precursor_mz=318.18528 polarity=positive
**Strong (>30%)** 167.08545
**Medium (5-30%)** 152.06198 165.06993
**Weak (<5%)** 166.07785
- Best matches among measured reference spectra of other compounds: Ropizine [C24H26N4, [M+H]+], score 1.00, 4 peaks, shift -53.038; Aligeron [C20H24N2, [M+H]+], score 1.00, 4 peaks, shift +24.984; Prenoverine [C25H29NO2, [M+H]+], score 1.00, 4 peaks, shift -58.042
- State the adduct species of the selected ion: [M+H]+
- Best-fit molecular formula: C22H23NO
- Structural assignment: CC(NCc1ccc(-c2ccccc2)cc1)C(O)c1ccccc1
- Identify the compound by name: 2-[([1,1'-biphenyl]-4-ylmethyl)amino]-1-phenyl-1-propanol
- MS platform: Orbitrap ID-X
- CE: NCE 60
